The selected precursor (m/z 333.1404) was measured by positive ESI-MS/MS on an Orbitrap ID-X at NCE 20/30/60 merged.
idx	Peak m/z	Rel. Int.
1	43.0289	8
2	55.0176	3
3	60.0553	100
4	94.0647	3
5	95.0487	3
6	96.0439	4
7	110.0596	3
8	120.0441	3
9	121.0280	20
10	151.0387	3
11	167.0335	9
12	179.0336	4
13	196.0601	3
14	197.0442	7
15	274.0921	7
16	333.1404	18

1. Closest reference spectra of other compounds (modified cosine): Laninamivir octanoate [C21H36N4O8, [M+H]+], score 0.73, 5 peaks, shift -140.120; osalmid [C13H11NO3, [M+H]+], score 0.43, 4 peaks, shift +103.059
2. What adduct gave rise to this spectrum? [M+H]+
3. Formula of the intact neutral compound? C12H20N4O7
4. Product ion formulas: 274.0921 C11H16NO7+; 197.0442 C9H9O5+; 167.0335 C8H7O4+; 60.0553 CH6N3+; 43.0289 CH3N2+
5. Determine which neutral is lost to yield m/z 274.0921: CH5N3
6. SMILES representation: CC(=O)NC1C(N=C(N)N)C=C(C(=O)O)OC1C(O)C(O)CO
7. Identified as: Zanamivir
